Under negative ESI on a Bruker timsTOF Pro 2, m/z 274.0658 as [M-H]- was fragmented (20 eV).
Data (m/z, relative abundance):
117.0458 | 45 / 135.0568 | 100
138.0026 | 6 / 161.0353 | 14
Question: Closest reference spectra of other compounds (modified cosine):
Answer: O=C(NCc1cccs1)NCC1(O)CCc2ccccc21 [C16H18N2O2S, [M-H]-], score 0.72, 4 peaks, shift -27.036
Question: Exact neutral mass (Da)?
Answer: 275.0728
Question: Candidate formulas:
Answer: C13H13N3O2S (+0.8 ppm), C10H14FN3O3S (-3.3 ppm), C7H15F2N3O4S (-7.5 ppm); 35 CHNOPSFCl formulas within 10 ppm
Question: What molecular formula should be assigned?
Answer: C13H13N3O2S
Question: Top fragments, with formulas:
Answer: 161.0353 C8H5N2O2-, 135.0568 C7H7N2O-, 117.0458 C7H5N2-
Question: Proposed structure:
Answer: c1(NC(=O)Cc2csc(C)n2)ccccc1C(N)=O
